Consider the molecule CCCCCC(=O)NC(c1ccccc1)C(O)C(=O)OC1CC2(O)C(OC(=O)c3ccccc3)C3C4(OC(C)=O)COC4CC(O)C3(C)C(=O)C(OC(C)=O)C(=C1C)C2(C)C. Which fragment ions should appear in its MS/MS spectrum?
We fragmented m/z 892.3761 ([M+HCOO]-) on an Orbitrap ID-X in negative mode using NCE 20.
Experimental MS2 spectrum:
121.0287 100
319.1536 8
373.1643 6
525.2126 11
